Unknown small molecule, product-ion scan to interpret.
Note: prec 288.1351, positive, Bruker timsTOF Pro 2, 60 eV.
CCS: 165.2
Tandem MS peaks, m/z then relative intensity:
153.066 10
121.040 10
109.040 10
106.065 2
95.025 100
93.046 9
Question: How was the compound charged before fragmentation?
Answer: [M+H]+
Question: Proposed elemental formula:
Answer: C15H17N3O3
Question: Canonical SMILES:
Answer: COCCn1ccc(C(=O)N2CCOc3ccccc32)n1
